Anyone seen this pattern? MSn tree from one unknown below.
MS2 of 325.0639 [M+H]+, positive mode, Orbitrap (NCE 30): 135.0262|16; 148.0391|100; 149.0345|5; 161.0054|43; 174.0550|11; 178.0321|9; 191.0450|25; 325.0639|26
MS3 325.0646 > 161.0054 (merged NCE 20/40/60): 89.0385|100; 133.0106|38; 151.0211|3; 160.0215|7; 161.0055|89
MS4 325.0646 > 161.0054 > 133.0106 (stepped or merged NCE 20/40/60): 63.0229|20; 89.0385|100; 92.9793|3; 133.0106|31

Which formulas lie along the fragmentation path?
C17H13N2O3S+ -(C8H8N2O2)-> C9H5OS+ -(CO)-> C8H5S+
{"formula": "C17H12N2O3S", "smiles": "O=C(NN=Cc1ccc2c(c1)OCO2)c1csc2ccccc12"}
